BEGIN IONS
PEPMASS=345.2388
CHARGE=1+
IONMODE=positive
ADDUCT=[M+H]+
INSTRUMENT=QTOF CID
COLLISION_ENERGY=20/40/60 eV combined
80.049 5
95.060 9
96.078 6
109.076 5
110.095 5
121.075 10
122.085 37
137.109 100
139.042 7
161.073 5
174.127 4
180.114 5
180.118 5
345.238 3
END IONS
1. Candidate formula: C18H28N6O
2. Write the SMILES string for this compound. CN1C(=O)CC(CNCc2c[nH]nc2C(C)(C)C)C1c1cnn(C)c1
